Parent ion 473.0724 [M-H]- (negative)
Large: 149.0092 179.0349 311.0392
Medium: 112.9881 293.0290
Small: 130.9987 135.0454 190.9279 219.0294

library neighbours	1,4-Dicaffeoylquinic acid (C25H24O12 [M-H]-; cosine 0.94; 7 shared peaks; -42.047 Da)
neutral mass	474.0798
candidate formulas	C22H18O12 (-0.3 ppm), C25H21Cl2FO4 (-0.9 ppm), C14H22N2O14S (+1.1 ppm), C26H22Cl2F2S (+2.0 ppm), C16H25ClF5O4PS (-4.9 ppm); 237 CHNOPSFCl formulas within 5 ppm
formula	C22H18O12
fragments	311.0392 C13H11O9-, 293.0290 C13H9O8-, 179.0349 C9H7O4-, 149.0092 C4H5O6-, 135.0454 C8H7O2-, 112.9881 C4HO4-
rdbe	14
np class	Shikimates and Phenylpropanoids; Phenylpropanoids (C6-C3)
smiles	O=C(C=Cc1ccc(O)c(O)c1)OC(C(=O)O)C(OC(=O)C=Cc1ccc(O)c(O)c1)C(=O)O
name	Chicoric acid
instrument	Orbitrap ID-X
collision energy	NCE 20%
